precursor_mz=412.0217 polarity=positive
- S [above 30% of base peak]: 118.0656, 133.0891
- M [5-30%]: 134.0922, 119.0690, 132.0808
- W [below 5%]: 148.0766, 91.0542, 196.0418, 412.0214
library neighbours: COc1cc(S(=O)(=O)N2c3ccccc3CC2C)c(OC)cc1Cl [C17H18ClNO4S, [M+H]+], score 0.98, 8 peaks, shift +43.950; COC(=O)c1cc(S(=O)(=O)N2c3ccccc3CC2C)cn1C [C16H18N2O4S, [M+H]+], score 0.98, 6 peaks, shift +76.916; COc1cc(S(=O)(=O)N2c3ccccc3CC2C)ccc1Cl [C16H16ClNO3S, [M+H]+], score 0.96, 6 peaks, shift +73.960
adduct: [M+H]+
formula: C17H18BrNO4S
fragments: 133.0891 C9H11N+, 132.0808 C9H10N+, 118.0656 C8H8N+
rdbe: 9
smiles: COc1cc(S(=O)(=O)N2c3ccccc3CC2C)c(OC)cc1Br
instrument: Bruker timsTOF Pro 2
collision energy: stepped 20/40/60 eV
ccs: 180.2
